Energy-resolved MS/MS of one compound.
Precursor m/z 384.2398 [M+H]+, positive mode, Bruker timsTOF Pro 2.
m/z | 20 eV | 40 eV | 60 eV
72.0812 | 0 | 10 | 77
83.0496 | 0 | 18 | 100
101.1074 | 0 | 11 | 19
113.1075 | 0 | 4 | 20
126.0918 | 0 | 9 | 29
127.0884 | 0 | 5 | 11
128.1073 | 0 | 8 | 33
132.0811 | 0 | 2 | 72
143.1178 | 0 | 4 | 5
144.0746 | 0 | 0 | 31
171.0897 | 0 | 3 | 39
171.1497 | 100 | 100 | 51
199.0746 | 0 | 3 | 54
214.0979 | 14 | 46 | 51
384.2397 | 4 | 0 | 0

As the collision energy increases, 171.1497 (C9H19N2O+) gives way to 83.0496 (C5H7O+) as the dominant ion.
Question: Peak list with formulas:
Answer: 214.0979 C12H12N3O+, 171.1497 C9H19N2O+, 128.1073 C7H14NO+, 127.0884 C6H11N2O+, 126.0918 C7H12NO+, 113.1075 C6H13N2+, 101.1074 C5H13N2+, 83.0496 C5H7O+
Question: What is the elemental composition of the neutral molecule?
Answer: C21H29N5O2
Question: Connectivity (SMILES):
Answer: CCc1c(NC(=O)N2CCN(CC)C3(CCOC3)C2)cnn1-c1ccccc1
Question: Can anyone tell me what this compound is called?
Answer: 6-ethyl-N-(5-ethyl-1-phenyl-1H-pyrazol-4-yl)-2-oxa-6,9-diazaspiro[4.5]decane-9-carboxamide
